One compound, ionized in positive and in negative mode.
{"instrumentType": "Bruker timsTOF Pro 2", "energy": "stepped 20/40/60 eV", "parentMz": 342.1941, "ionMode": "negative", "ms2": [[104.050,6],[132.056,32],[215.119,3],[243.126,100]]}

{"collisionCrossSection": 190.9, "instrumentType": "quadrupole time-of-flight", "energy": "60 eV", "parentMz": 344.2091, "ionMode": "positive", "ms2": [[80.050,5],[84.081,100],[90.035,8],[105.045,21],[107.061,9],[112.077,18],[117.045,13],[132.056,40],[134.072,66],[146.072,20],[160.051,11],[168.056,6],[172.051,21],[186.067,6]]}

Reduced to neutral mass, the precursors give 343.2014 from 342.1941 as [M-H]-, 343.2018 from 344.2091 as [M+H]+.
1. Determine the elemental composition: C18H25N5O2
2. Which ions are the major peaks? from the [M+H]+ precursor, 172.051 C9H6N3O+, 134.072 C7H8N3+, 132.056 C7H6N3+, 105.045 C6H5N2+, 84.081 C5H10N+
3. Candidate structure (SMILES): CC(C)CNC(=O)N1CCCC(C(=O)Nc2ccc3c[nH]nc3c2)C1
